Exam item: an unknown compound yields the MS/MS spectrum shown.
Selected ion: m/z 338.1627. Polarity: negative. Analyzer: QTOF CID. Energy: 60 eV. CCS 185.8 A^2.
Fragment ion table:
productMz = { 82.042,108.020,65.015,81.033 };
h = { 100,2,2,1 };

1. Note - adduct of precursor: [M-H]-
2. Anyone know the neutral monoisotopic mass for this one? 339.1695
3. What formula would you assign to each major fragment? 82.042 C3H4N3-
4. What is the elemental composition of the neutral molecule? C18H21N5O2
5. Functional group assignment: urea, benzene ring, pyrazole
6. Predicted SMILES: Cc1noc(C)c1CNC(=O)Nc1ccnn1CCc1ccccc1
